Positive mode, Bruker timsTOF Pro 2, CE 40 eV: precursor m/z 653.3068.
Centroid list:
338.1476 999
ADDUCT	[2M+Na]+
FORMULA	C17H21N3O3
